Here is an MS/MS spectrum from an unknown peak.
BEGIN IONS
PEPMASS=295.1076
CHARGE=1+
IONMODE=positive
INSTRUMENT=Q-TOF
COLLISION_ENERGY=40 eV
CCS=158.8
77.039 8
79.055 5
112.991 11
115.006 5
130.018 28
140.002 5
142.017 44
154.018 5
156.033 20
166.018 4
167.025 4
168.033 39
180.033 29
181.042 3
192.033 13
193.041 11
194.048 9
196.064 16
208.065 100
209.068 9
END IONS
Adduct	[M+H]+
Neutral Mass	294.0996
Precursor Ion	C12H16ClN6O+
Formula	C12H15ClN6O
Rdbe	8
Smiles	c1(Cl)cnc(N2CCCC(O)(Cn3ccnn3)C2)nc1
